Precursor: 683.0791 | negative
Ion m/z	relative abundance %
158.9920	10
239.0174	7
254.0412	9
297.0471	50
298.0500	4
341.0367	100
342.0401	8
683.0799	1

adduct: [2M-H]-
formula: C12H11FN4O5S
smiles: NC(=O)Cn1cc(NS(=O)(=O)c2cc(F)cc(C(=O)O)c2)cn1
instrument: Bruker timsTOF Pro 2
collision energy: 20/40/60 eV combined
ccs: 224.7
